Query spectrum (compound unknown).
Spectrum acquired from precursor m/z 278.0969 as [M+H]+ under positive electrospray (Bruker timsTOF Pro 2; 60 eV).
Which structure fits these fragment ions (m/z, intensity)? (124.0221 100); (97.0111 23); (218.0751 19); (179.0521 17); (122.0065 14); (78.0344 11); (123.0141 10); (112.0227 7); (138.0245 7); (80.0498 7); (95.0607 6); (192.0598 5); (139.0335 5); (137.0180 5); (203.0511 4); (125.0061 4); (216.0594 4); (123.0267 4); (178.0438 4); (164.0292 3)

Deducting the [M+H]+ adduct from the precursor gives 278.0969 - 1.0073 = 277.0896 Da.
Formula: C13H15N3O2S, +4.1 ppm, RDBE 8 (one of 33 candidates at 10 ppm).
Key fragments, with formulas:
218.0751 C11H12N3S+, loss of C2H4O2
216.0594 C11H10N3S+, loss of C2H6O2
192.0598 C9H10N3S+, loss of C4H6O2
178.0438 C8H8N3S+, loss of C5H8O2
97.0111 C5H5S+, loss of C8H11N3O2
Product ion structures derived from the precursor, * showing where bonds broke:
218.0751 *C1CCc2nnc(-c3ccc(C)s3)n2C1
216.0594 *C1CCc2nnc(-c3ccc(C)s3)n2C1
97.0111 *c1ccc(C)s1
Conclusion: methyl 3-(5-methylthiophen-2-yl)-5H,6H,7H,8H-[1,2,4]triazolo[4,3-a]pyridine-6-carboxylate, C13H15N3O2S, COC(=O)C1CCc2nnc(-c3ccc(C)s3)n2C1.
